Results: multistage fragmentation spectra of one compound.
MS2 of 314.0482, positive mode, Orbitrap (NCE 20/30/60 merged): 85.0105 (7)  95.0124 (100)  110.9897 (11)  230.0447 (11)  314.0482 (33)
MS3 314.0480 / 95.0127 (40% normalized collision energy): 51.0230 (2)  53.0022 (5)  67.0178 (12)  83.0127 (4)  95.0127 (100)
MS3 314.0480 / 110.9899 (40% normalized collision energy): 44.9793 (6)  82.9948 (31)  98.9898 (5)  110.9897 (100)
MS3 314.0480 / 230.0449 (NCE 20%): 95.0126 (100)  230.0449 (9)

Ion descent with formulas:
C16H12NO4S+, minus C11H9NO2S gives C5H3O2+
C16H12NO4S+, minus C11H9NO3 gives C5H3OS+
C16H12NO4S+, minus C4H4S gives C12H8NO4+
Ionization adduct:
[M+H]+
Determine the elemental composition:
C16H11NO4S
Proposed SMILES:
O=C(Oc1cccc(NC(=O)c2cccs2)c1)c1ccco1
